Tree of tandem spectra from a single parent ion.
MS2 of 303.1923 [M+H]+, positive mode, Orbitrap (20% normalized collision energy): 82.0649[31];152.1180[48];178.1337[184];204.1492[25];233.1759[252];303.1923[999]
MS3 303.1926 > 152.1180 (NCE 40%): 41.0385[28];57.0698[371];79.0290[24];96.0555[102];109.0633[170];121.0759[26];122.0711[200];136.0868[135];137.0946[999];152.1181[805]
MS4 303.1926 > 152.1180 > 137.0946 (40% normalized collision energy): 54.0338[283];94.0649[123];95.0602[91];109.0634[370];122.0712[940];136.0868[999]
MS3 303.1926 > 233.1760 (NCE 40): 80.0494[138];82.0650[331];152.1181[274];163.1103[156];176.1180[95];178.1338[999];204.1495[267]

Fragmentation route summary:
C15H23N6O+ -(C7H9N3O)-> C8H14N3+ -(CH3)-> C7H11N3+
C15H23N6O+ -(C2H2N2O)-> C13H21N4+
Chemical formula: C15H22N6O. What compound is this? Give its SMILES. CC(C)(C)c1ccc(N2CCN(Cc3ncon3)CC2)nn1.
